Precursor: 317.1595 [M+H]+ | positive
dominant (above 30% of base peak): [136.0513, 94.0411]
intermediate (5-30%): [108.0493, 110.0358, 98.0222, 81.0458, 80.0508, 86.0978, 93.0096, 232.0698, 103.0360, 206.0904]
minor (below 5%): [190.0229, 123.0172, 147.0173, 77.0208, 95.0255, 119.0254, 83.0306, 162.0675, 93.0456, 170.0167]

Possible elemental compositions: C14H19F3N4O (+3.6 ppm), C9H26ClN6O2P (-6.7 ppm), C17H18F2N4 (+7.2 ppm), C9H22F2N6O2S (+9.2 ppm), C15H25ClN2O3 (-10.0 ppm); 39 CHNOPSFCl formulas within 10 ppm. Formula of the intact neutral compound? C14H19F3N4O. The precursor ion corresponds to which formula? C14H20F3N4O+. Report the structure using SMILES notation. CCN(C(=O)c1cnn2c1NC(C)CC2C(F)(F)F)C1CC1. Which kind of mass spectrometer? Bruker timsTOF Pro 2. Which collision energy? 60 eV.
